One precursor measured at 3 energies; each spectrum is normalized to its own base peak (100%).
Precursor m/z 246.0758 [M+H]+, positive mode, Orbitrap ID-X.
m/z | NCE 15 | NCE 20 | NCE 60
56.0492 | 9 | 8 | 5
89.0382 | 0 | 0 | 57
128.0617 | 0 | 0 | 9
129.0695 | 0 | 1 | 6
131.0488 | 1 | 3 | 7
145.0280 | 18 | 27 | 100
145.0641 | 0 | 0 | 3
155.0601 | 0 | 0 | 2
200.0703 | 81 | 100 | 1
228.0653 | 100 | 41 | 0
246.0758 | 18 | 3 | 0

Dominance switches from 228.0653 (C13H10NO3+) to 145.0280 (C9H5O2+) across the collision energy range.
{"fragments": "228.0653 C13H10NO3+; 200.0703 C12H10NO2+; 145.0280 C9H5O2+; 89.0382 C7H5+", "formula": "C13H11NO4", "smiles": "O=C(NC1(C(=O)O)CC1)c1cc2ccccc2o1"}
